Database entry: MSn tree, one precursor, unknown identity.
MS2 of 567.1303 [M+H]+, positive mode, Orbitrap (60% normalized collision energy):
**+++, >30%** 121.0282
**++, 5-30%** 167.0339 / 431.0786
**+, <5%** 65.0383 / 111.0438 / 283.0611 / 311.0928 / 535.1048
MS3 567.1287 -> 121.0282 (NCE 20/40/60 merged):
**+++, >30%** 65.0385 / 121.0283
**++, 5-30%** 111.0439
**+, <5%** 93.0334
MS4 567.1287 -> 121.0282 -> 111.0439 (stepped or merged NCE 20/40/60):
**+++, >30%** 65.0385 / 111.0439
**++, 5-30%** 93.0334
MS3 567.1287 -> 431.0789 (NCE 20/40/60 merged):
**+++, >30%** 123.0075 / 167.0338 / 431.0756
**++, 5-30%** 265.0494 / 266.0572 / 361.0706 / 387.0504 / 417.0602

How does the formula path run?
C32H23O10+ -(C8H8O2)-> C24H15O8+
FORMULA	C32H22O10
SMILES	COc1cc(O)c2c(=O)cc(-c3ccc(OC)c(-c4c(O)cc(O)c5c(=O)cc(-c6ccc(O)cc6)oc45)c3)oc2c1
NAME	Ginkgetin
REPORTED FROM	Ginkgo biloba, Taxus cuspidata, Taxus wallichiana, among others
